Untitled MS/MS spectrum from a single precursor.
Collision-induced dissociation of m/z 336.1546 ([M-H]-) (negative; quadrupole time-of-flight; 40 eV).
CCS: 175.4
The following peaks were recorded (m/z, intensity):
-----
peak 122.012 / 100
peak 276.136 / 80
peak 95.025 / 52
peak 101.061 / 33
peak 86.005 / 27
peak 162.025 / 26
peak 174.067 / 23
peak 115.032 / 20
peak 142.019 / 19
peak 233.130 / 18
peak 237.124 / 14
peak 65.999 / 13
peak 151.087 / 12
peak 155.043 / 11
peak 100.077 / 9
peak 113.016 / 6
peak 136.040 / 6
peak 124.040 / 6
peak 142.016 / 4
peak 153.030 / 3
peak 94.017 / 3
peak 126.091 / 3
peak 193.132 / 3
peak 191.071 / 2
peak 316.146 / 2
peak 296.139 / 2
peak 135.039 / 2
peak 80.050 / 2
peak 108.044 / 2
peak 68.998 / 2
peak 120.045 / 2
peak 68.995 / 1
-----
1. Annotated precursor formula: C14H21F3N3O3-
2. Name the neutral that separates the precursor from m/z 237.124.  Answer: C2H4F3N
3. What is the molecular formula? C14H22F3N3O3
4. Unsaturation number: 4
5. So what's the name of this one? 2-{[1-(2,2-dimethylpropanoyl)pyrrolidin-2-yl]formamido}-N-(2,2,2-trifluoroethyl)acetamide
6. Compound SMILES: CC(C)(C)C(=O)N1CCCC1C(=O)NCC(=O)NCC(F)(F)F
